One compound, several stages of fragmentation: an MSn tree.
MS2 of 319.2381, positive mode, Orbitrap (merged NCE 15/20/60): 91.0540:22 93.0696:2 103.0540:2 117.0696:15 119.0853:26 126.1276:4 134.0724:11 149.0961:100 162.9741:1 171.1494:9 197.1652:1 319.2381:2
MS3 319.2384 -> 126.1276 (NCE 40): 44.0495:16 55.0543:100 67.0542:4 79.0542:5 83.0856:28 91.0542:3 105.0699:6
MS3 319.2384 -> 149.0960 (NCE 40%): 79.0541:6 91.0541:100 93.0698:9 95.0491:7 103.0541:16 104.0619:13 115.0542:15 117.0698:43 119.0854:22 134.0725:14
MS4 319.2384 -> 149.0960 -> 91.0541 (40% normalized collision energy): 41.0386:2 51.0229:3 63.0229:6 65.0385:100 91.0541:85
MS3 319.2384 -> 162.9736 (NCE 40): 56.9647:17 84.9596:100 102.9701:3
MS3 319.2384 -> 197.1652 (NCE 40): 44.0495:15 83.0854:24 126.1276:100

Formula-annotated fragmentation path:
C19H31N2O2+ -(C11H15NO2)-> C8H16N+
C19H31N2O2+ -(C9H18N2O)-> C10H13O+ -(C3H6O)-> C7H7+
C19H31N2O2+ -(C8H10O)-> C11H21N2O+
1. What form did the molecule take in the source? [M+H]+
2. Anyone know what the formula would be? C19H30N2O2
3. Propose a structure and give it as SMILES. COc1ccc(C)cc1C(C)NC(=O)C(N)CC1CCCCC1
